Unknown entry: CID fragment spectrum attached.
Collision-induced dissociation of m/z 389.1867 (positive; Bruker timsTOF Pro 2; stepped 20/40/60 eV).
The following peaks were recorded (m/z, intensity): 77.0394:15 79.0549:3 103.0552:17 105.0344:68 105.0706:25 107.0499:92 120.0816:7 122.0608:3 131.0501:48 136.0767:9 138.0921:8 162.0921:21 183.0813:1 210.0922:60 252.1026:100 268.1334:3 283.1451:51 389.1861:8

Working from [M+H]+: M = 389.1867 - 1.0073 = 388.1794 Da.
96 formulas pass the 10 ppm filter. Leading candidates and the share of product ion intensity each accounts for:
C17H24N8OS +0.1 ppm, 100%
C21H25FN2O4 -1.1 ppm, 100%
C24H24N2O3 +1.9 ppm, 100%
C14H22F2N8O3 +2.9 ppm, 100%
C16H28N4O5S +3.6 ppm, 100%
Coverage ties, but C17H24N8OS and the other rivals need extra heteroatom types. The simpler C24H24N2O3 is right (+1.9 ppm; RDBE 14).
Identify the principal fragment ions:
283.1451 C17H19N2O2+, loss of C7H6O
252.1026 C16H14NO2+, loss of C8H11NO
210.0922 C14H12NO+, loss of C10H13NO2
131.0501 C9H7O+, loss of C15H18N2O2
107.0499 C7H7O+, loss of C17H18N2O2; hydroxybenzyl
105.0706 C8H9+, loss of C16H16N2O3
105.0344 C7H5O+, loss of C17H20N2O2; benzoyl
Portions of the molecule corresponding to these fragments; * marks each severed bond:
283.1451 *NC(CC(=O)N(C)Cc1ccc(O)cc1)c1ccccc1
252.1026 *C(=O)CC(NC(=O)c1ccccc1)c1ccccc1
210.0922 *C(NC(=O)c1ccccc1)c1ccccc1
131.0501 *C(=O)CC(*)c1ccccc1
Everything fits CN(Cc1ccc(O)cc1)C(=O)CC(NC(=O)c1ccccc1)c1ccccc1, a C24H24N2O3 molecule.
